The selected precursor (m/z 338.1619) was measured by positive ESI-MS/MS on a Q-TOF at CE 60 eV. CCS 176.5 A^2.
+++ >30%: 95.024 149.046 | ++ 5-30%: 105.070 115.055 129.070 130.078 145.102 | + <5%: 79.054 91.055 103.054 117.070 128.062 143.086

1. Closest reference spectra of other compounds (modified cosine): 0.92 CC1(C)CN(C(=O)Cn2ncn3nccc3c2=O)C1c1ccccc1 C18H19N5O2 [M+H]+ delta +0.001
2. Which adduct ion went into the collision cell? [M+H]+
3. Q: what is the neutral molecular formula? C18H19N5O2
4. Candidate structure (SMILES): Cc1ccccc1C1CCCN1C(=O)Cn1ncn2nccc2c1=O
